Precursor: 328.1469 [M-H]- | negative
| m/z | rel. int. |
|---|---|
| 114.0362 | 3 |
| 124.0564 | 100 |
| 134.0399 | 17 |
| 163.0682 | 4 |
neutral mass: 329.1540
candidate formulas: C18H20FN3O2 (+0.7 ppm), C12H26Cl2FN5 (-2.3 ppm), C15H21F2N3O3 (-2.8 ppm), C13H21ClFN7 (+3.3 ppm), C17H25ClFNO2 (-4.9 ppm); 39 CHNOPSFCl formulas within 10 ppm
formula: C18H20FN3O2
smiles: Cc1ccc(CNC(=O)NCC(=O)Nc2ccc(F)cc2C)cc1
instrument: Bruker timsTOF Pro 2
collision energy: 60 eV
ccs: 188.1
